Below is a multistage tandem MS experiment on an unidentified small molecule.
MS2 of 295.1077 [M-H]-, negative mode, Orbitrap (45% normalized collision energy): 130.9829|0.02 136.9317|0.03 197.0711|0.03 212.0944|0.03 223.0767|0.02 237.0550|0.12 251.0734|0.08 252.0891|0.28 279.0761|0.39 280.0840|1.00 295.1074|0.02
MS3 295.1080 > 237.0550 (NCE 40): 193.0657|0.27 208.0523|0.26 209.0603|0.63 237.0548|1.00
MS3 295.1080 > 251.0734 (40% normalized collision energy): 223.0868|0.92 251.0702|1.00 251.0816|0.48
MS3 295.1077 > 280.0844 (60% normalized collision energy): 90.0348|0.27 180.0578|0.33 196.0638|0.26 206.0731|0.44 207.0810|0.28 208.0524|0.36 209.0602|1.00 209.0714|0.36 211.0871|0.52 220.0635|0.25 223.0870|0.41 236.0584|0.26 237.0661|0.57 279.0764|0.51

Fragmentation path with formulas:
C17H15N2O3- -(C2H6N2)-> C15H9O3-
C17H15N2O3- -(CH3)-> C16H12N2O3-
Which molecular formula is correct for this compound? C17H16N2O3
Any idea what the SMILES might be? n1[nH]c(C)c(-c2ccc(OC)cc2)c1-c1ccc(O)cc1O
